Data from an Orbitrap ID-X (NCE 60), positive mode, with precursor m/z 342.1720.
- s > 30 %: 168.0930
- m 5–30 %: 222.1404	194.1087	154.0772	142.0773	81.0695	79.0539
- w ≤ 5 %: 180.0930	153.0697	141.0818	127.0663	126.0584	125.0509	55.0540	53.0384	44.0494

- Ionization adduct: [M+H]+
- What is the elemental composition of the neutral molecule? C18H20FN5O
- Write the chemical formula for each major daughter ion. 222.1404 C12H17FN3+, 194.1087 C10H13FN3+, 168.0930 C8H11FN3+, 154.0772 C7H9FN3+, 142.0773 C6H9FN3+, 127.0663 C6H8FN2+, 81.0695 C6H9+, 79.0539 C6H7+
- List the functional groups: nitrile; pyridine; piperidine; pyrimidine; aryl fluoride
- Identify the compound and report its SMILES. CCc1ncnc(N2CCCC(COc3cc(C#N)ccn3)C2)c1F
